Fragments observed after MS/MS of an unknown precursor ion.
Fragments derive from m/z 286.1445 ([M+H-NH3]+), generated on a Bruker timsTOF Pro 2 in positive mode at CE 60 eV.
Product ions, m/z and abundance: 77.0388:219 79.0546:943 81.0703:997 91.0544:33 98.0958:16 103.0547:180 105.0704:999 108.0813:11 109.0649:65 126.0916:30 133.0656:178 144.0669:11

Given [M+H-NH3]+, one obtains M = 286.1445 + 16.0193 = 302.1638 Da.
Candidate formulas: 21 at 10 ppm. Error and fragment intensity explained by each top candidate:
C14H23FN2O4 -1.4 ppm, 100%
C17H22N2O3 +2.4 ppm, 100%
C14H26N2O3S -8.7 ppm, 100%
Result: C17H22N2O3 (+2.4 ppm, RDBE 8). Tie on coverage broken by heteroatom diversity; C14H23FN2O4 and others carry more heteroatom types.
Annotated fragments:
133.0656 C9H9O+, loss of C8H11NO2
109.0649 C7H9O+, loss of C10H11NO2
105.0704 C8H9+, loss of C9H11NO3
103.0547 C8H7+, loss of C9H13NO3
91.0544 C7H7+, loss of C10H13NO3; benzyl/tropylium
81.0703 C6H9+, loss of C11H11NO3
79.0546 C6H7+, loss of C11H13NO3
77.0388 C6H5+, loss of C11H15NO3; phenyl
Bond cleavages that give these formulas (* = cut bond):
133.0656 *C1CCOc2ccccc21
109.0649 *C(=O)C1CCCCC1*
81.0703 *C1CCCCC1*
77.0388 *c1ccccc1*
Conclusion: N-(2-carbamoylcyclohexyl)-3,4-dihydro-2H-1-benzopyran-4-carboxamide, C17H22N2O3, C1CCCC(C(N)=O)C1NC(=O)C1CCOc2ccccc21.
